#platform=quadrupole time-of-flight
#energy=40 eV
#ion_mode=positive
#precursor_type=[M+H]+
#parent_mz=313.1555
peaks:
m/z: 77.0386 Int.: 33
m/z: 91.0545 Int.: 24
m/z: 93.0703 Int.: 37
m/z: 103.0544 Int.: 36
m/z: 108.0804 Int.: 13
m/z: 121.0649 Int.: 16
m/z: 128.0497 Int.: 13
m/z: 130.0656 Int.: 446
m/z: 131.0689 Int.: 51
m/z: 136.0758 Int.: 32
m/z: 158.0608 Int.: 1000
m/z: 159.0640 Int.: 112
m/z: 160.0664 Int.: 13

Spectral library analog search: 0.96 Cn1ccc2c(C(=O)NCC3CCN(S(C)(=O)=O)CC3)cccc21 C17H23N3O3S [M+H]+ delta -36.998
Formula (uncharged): C18H20N2O3
Neutral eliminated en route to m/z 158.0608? C8H13NO2
Signature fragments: 77.0386 = phenyl
Q: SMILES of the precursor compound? Cn1ccc2c(C(=O)N3CCC4(CC3)CC4C(=O)O)cccc21
Best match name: 6-(1-methyl-1H-indole-4-carbonyl)-6-azaspiro[2.5]octane-1-carboxylic acid
